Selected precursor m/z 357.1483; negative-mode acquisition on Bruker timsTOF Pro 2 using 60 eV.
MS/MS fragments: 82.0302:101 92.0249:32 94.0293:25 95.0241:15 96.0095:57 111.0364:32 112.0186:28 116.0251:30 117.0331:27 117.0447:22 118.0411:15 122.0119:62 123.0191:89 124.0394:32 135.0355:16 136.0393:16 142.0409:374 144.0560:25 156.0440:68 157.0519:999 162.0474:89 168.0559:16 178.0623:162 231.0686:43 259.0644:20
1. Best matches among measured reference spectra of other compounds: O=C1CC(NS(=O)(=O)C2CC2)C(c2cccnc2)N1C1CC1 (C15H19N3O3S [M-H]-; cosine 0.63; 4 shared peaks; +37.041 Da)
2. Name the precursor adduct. [M-H]-
3. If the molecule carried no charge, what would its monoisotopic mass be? 358.1554
4. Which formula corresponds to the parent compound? C17H19FN6O2
5. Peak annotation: 178.0623 C8H8N3O2-, 162.0474 C8H5FN3-, 157.0519 C8H5N4-, 142.0409 C8H4N3-, 82.0302 C4H4NO-
6. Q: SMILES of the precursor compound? c1(-n2ccc(NC(=O)C3CC(=O)N(C4CN(C)C4)C3)n2)ncccc1F
